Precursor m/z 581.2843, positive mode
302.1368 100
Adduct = [2M+Na]+
Formula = C15H21NO4
Fragments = 302.1368 C15H21NNaO4+
Instrument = Bruker timsTOF Pro 2
Collision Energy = 20/40/60 eV combined
Ccs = 235.7
